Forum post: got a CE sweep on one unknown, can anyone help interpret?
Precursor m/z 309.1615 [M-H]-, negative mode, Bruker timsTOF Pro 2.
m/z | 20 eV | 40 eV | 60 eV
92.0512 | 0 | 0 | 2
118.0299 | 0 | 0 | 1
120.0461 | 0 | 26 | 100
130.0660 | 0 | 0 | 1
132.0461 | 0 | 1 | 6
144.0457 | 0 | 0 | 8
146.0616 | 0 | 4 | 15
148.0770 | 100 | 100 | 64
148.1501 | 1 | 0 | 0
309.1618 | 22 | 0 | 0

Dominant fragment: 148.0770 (C9H10NO-) at low energy, 120.0461 (C7H6NO-) at high energy.
Q: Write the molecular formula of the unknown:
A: C19H22N2O2
Q: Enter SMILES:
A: c1ccc(C)c(NCC(=O)N2CCCc3cccc(O)c32)c1C
